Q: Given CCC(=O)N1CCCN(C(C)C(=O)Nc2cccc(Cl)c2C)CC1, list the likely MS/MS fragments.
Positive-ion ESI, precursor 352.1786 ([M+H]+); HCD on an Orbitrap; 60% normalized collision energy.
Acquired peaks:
{"x": [84.0804,126.0909,58.0649,127.1226,70.0648,56.0492,140.1066,114.0909,72.0804,183.1489,57.0333,110.0961,82.0648,86.0960,128.1067,86.0596,42.0337,98.0960],
 "y": [100,93,43,40,33,24,22,20,11,9,8,5,4,4,3,3,3,2],
 "ann": ["C5H10N+","C7H12NO+","C3H8N+","C7H15N2+","C4H8N+","C3H6N+","C8H14NO+","C6H12NO+","C4H10N+","C10H19N2O+","C3H5O+","C7H12N+","C5H8N+","C5H12N+","C7H14NO+","C4H8NO+","C2H4N+","C6H12N+"]}
